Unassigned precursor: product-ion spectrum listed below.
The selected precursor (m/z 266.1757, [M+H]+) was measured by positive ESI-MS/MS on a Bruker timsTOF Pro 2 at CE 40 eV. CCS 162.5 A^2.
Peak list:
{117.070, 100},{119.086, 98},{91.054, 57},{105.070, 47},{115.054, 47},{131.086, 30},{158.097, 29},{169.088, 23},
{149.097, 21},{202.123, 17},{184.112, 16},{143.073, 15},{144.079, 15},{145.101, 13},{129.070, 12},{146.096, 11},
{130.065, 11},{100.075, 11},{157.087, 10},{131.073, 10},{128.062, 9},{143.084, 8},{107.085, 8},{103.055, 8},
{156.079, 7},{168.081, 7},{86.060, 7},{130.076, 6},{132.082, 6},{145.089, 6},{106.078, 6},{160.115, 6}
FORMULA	C15H23NO3
SMILES	COC(CN1CCOC(c2ccccc2C)C1)OC
